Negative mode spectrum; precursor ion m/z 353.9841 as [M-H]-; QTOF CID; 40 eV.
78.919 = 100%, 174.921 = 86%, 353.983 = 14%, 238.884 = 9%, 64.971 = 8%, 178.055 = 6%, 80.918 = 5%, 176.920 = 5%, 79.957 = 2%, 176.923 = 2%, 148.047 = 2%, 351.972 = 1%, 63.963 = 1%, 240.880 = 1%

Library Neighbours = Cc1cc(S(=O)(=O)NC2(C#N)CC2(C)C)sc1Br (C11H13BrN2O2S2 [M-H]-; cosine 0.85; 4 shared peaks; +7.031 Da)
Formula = C11H18BrNO3S2
Precursor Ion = C11H17BrNO3S2-
Fragments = 238.884 C5H4BrO2S2-; 174.921 C5H4BrS-; 78.919 Br-
Name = 5-bromo-N-[(2S)-1-hydroxy-3,3-dimethylbutan-2-yl]-4-methylthiophene-2-sulfonamide
Smiles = Cc1cc(S(=O)(=O)NC(CO)C(C)(C)C)sc1Br
